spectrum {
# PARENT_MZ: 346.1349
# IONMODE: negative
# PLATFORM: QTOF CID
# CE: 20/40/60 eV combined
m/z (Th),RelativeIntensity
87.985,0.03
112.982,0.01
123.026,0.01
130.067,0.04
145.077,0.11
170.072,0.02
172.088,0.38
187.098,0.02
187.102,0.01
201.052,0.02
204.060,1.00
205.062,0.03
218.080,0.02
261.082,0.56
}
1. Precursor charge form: [M-H]-
2. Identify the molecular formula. C16H21N5O2S
3. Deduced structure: CCCNC(=O)NC(=O)CSc1nncn1-c1ccc(C)cc1C
